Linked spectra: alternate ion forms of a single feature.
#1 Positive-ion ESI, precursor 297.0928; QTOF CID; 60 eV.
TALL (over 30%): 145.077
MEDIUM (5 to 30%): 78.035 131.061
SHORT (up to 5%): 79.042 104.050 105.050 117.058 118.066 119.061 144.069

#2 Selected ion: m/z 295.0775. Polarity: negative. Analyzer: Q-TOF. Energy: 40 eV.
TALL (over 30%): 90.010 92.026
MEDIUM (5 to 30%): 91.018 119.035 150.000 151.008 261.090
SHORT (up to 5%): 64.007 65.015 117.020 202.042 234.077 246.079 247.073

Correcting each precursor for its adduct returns 296.0855 from 297.0928 as [M+H]+; 296.0848 from 295.0775 as [M-H]-.
FORMULA: C14H12N6S
FRAGMENTS: from the [M+H]+ precursor, 145.077 C9H9N2+, 131.061 C8H7N2+
SMILES: Cc1nc2ccccn2c1CSc1ncc(C#N)c(N)n1
NAME: 4-amino-2-[({2-methylimidazo[1,2-a]pyridin-3-yl}methyl)sulfanyl]pyrimidine-5-carbonitrile
